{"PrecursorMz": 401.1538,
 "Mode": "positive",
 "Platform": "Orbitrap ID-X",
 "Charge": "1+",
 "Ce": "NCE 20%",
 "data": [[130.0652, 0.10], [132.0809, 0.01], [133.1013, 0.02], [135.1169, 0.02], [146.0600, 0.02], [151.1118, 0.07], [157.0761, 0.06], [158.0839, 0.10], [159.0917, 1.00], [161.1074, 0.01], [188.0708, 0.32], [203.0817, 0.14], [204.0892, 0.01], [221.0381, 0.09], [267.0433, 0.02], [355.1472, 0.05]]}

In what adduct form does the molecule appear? [M+H]+. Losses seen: CH2O2 (formic acid (or H2O + CO)) to 355.1472. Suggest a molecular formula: C21H24N2O4S. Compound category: Benzenesulfonamides. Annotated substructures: carboxylic acid; sulfonamide; benzene ring; indole. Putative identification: N-[(2,3,5,6-tetramethylphenyl)sulfonyl]tryptophan. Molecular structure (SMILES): Cc1cc(C)c(C)c(S(=O)(=O)NC(Cc2c[nH]c3ccccc23)C(=O)O)c1C.
